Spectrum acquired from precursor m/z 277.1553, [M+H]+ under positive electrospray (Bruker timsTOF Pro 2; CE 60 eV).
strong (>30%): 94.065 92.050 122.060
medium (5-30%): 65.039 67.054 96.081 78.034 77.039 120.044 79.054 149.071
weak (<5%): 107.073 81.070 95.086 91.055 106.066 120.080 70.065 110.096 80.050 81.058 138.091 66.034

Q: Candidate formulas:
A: C15H20N2O3 (+2.3 ppm), C9H21N6O2P (+6.0 ppm), C12H24N2O3S (-9.9 ppm); 14 CHNOPSFCl formulas within 10 ppm
Q: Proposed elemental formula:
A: C15H20N2O3
Q: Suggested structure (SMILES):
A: C1CCN(C(=O)c2cncc(C)c2)CC1CCC(=O)O
